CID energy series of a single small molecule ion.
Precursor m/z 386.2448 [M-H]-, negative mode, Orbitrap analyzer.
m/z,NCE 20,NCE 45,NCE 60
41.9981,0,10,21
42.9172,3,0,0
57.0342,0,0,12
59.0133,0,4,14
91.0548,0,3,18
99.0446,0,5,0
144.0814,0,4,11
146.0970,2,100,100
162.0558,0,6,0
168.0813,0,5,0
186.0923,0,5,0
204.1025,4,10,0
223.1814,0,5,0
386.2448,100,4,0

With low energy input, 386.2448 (C22H32N3O3-) is the prominent product ion; with high energy input, 146.0970 (C10H12N-) is.
Assign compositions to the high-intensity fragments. 146.0970 C10H12N-; 144.0814 C10H10N-; 91.0548 C7H7-; 59.0133 C2H3O2-; 57.0342 C3H5O-; 41.9981 CNO-
Formula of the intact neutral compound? C22H33N3O3
Structure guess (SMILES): CC1OCC(=O)N(Cc2ccccc2)C1C(=O)NC1CC(C)(C)NC(C)(C)C1
